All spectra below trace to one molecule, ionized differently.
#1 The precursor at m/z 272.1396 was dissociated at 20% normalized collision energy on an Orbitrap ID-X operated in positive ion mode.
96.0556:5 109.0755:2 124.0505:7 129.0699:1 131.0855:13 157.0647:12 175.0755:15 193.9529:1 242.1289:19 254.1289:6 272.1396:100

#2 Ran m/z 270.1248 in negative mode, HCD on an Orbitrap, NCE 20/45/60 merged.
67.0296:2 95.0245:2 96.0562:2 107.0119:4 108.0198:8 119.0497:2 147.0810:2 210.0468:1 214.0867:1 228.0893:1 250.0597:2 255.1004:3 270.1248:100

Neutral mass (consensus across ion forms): 271.1323 from 272.1396 as [M+H]+; 271.1321 from 270.1248 as [M-H]-
formula	C15H17N3O2
fragments	from the [M-H]- precursor, 255.1004 C14H13N3O2-, 108.0198 C4H2N3O-, 107.0119 C4HN3O-
smiles	Cn1cc(NC(=O)c2cccc(C3CCOC3)c2)cn1
